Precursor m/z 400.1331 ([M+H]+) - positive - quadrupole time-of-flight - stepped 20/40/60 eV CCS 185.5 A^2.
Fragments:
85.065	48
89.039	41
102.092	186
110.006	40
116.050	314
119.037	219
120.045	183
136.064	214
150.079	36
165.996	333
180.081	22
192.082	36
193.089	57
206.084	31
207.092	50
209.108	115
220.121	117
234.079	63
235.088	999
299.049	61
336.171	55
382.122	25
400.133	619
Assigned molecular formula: C20H21N3O4S. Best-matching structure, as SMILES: N#Cc1ccccc1CS(=O)(=O)Nc1ccccc1C(=O)NCC1CCCO1.
